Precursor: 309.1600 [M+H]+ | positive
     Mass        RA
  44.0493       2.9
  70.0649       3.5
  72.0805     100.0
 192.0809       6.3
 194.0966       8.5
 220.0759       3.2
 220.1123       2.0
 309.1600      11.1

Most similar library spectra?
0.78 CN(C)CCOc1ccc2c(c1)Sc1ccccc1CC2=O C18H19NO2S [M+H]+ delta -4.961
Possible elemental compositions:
C19H20N2O2 (+0.8 ppm), C9H18F2N8O2 (+2.1 ppm), C16H24ClF3 (+2.8 ppm), C16H21FN2O3 (-2.9 ppm); 13 CHNOPSFCl formulas within 5 ppm
What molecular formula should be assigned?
C19H20N2O2
Which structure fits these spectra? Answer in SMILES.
CN(C)CCOC(=O)C1c2ccccc2C=Cc2ncccc21
MS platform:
Orbitrap ID-X
Energy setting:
NCE 20/30/60 merged
